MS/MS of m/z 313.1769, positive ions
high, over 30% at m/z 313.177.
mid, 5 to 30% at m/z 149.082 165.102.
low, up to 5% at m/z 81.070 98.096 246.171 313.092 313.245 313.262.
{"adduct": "[M+H]+", "neutral_mass": "312.1699", "formula": "C16H20N6O", "fragments": "165.102 C9H13N2O+, 149.082 C7H9N4+", "rdbe": "10", "class": "N-acylpiperidines", "groups": "amide; nitrile; piperidine; pyrimidine", "smiles": "c1(N(C)C2CN(C(=O)CC#N)CCC2C)ncnc2[nH]ccc12", "name": "Tofacitinib", "instrument": "Orbitrap ID-X", "collision_energy": "NCE 20"}
